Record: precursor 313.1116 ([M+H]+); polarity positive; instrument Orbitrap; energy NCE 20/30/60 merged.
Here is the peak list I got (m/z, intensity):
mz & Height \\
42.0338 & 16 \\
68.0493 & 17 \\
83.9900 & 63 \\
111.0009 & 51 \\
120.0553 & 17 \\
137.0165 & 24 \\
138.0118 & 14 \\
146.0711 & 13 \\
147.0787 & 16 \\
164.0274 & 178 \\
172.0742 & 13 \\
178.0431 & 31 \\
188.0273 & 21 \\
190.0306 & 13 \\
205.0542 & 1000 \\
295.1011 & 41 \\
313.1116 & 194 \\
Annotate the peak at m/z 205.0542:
C9H9N4S+
What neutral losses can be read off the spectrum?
H2O (water) to 295.1011
What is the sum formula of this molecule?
C16H16N4OS
In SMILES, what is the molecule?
c1cnc(-n2nc(C)cc2C)c(Sc2ccc(OC)cc2)n1
What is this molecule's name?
2-(3,5-dimethyl-1H-pyrazol-1-yl)-3-[(4-methoxyphenyl)sulfanyl]pyrazine
